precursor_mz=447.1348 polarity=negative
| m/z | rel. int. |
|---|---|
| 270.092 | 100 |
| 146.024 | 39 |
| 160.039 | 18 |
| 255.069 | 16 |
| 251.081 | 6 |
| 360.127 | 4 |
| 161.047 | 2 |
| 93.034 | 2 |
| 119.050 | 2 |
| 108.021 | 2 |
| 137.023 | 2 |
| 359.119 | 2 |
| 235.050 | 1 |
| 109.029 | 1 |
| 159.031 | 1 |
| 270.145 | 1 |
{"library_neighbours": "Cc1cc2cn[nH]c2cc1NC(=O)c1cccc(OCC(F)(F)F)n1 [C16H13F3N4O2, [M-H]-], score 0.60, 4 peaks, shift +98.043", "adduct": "[M-H]-", "formula": "C25H21FN2O5", "precursor_ion": "C25H20FN2O5-", "smiles": "O=C(COc1cccc2c1CCN(Cc1ccc(F)cc1)C2=O)Nc1ccc2c(c1)OCO2", "instrument": "Orbitrap ID-X", "collision_energy": "NCE 60"}
